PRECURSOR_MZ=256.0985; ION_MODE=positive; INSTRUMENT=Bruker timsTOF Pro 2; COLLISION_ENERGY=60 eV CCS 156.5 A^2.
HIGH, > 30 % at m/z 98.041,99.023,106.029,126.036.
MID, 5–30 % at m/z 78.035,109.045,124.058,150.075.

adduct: [M+H]+
formula: C12H14FNO4
name: 3-fluoro-4-(2-methoxybutanamido)benzoic acid
smiles: CCC(OC)C(=O)Nc1ccc(C(=O)O)cc1F
